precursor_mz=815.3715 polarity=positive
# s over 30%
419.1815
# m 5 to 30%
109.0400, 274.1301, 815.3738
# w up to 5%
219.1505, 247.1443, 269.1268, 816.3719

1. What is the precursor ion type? [2M+Na]+
2. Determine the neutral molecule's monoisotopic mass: 396.1910
3. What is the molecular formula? C20H24N6O3
4. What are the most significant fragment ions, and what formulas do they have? 274.1301 C13H16N5O2+, 247.1443 C14H19N2O2+, 109.0400 C5H5N2O+
5. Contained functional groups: amide, pyrazole
6. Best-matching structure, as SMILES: Cn1cc(-c2nc(C3CCCCCN3C(=O)c3noc4c3CCCC4)no2)cn1
7. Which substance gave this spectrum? 3-{2-[5-(1-methyl-1H-pyrazol-4-yl)-1,2,4-oxadiazol-3-yl]azepane-1-carbonyl}-4,5,6,7-tetrahydro-1,2-benzoxazole
8. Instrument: Bruker timsTOF Pro 2
9. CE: stepped 20/40/60 eV
10. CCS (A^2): 282.9
